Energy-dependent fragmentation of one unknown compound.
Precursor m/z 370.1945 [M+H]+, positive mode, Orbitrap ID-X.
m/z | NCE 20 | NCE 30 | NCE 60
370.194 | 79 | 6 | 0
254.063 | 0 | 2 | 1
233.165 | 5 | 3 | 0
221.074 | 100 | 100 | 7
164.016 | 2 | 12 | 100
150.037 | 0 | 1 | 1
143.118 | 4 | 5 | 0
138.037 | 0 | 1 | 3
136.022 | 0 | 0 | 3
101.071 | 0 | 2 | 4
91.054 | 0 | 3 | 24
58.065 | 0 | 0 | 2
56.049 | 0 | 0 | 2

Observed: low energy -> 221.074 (C11H13N2OS+) base peak; high energy -> 164.016 (C8H6NOS+) base peak.
1. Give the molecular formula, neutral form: C21H27N3OS
2. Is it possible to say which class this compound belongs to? Thienopyrroles
3. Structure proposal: CC(C)N(CCCNC(=O)c1cc2sccc2n1C)Cc1ccccc1
